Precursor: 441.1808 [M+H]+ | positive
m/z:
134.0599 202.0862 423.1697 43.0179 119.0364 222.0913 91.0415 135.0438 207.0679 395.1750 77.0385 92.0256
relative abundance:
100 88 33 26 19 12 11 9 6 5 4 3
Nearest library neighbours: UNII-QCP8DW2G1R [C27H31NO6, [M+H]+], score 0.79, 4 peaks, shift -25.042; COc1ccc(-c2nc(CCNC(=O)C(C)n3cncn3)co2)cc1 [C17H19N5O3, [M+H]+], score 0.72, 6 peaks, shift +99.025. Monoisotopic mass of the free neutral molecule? 440.1736. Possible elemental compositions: C27H24N2O4 (-0.2 ppm), C15H24F4N8OS (+1.2 ppm), C19H29Cl2F3N4 (+3.2 ppm), C11H31F2N8O2PS2 (+4.1 ppm); 105 CHNOPSFCl formulas within 5 ppm. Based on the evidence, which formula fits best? C27H24N2O4. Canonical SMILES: COc1ccc(-c2nc(CN3C(=O)C(O)(c4ccc(C)cc4)c4ccccc43)c(C)o2)cc1. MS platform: Orbitrap ID-X, MSn scans merged into one pseudo-MS2. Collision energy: NCE 15/20/40/60 merged.
